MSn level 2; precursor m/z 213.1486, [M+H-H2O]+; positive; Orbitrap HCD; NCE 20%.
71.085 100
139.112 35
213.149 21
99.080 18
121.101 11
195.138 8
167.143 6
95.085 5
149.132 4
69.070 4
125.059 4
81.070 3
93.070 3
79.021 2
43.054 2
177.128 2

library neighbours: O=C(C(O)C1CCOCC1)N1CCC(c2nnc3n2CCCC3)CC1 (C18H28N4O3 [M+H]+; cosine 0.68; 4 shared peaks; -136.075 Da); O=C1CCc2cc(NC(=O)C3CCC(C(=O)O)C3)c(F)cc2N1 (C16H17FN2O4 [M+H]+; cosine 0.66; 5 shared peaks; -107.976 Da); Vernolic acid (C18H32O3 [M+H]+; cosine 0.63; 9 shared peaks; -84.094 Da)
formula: C12H22O4
fragments: 139.112 C9H15O+, 99.080 C6H11O+, 71.085 C5H11+
class: Organoheterocyclic compounds / Oxolanes
smiles: CCC(O)C(C)C1CCC(C(C)C(=O)O)O1
